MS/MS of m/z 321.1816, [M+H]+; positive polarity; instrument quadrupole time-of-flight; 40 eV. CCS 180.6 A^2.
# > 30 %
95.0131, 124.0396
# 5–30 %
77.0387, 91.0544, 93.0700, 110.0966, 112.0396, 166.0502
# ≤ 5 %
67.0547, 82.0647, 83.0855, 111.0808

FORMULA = C17H24N2O4
SMILES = CCOC1CC(NC(=O)CCNC(=O)c2ccco2)C12CCC2
